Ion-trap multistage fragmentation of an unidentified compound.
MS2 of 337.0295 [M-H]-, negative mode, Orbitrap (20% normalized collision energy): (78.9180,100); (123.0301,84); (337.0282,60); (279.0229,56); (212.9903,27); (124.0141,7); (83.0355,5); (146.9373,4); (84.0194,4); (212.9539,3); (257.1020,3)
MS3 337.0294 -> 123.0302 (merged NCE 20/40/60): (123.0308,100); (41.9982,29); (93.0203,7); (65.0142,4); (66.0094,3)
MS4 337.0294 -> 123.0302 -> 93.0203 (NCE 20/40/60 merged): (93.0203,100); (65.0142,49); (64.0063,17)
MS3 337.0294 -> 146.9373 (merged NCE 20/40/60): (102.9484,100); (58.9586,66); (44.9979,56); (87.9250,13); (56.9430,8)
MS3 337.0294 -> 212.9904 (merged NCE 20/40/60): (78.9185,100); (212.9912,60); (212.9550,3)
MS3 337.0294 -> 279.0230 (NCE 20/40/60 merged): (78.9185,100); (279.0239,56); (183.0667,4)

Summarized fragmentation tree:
C13H14BrN4O2- -(C2H2O2)-> C11H12BrN4-
1. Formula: C13H15BrN4O2
2. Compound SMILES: CC(C)c1ccc(OCC(=O)Nc2ncn[nH]2)c(Br)c1
3. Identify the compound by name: 2-(2-bromo-4-propan-2-ylphenoxy)-N-(1H-1,2,4-triazol-5-yl)acetamide
